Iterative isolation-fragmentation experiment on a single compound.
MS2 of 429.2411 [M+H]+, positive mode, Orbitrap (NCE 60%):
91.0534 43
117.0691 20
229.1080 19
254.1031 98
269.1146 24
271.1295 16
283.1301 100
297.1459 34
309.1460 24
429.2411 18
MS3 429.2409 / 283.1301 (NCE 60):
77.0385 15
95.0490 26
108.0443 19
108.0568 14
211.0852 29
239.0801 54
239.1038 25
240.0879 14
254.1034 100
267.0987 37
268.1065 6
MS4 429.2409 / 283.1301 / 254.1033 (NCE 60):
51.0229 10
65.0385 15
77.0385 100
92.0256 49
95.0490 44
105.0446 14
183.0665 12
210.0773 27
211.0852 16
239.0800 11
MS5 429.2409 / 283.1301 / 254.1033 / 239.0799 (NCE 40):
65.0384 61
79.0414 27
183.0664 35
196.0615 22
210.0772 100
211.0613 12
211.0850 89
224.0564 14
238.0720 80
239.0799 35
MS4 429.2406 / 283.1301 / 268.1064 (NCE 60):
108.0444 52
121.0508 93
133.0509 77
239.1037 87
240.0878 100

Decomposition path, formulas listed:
C25H29N6O+, minus C11H14 gives C14H15N6O+, minus CH3N gives C13H12N5O+, minus CH3 gives C12H9N5O+
C25H29N6O+, minus C11H14 gives C14H15N6O+, minus CH3 gives C13H12N6O+
1. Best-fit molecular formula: C25H28N6O
2. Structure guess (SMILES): COc1ccc(Nc2nc(N3CCC(Cc4ccccc4)CC3)nc3c2cnn3C)cc1
